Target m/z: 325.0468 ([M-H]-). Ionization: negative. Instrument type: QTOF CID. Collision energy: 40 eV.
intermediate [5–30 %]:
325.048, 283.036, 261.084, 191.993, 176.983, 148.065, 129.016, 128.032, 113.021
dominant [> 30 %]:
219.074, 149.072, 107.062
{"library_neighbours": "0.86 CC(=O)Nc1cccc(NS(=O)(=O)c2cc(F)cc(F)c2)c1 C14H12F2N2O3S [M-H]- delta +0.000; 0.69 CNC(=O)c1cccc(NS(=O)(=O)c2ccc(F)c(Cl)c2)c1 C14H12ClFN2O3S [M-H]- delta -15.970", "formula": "C14H12F2N2O3S", "rdbe": "9", "smiles": "CC(=O)Nc1cccc(NS(=O)(=O)c2ccc(F)c(F)c2)c1"}
